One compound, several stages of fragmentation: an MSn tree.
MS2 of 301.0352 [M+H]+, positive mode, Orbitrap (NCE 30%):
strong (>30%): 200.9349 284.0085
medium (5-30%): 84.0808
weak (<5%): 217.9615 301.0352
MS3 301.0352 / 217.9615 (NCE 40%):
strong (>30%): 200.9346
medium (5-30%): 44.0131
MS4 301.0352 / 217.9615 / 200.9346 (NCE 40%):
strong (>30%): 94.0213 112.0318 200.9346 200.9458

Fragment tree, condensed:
C12H15BrFN2O+, minus C5H9N gives C7H6BrFNO+, minus H3N gives C7H3BrFO+
Formula	C12H14BrFN2O
Smiles	NCC1CCCN1C(=O)c1ccc(Br)cc1F
